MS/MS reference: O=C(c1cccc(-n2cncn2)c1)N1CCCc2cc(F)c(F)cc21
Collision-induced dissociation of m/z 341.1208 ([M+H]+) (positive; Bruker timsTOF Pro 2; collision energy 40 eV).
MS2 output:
Large [>30%]: 145.0402; 145.0641; 341.1210 | Medium [5-30%]: 117.0450; 144.0560; 168.0261; 169.0701; 172.0511; 313.0897; 314.1022
Collision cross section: 183.2
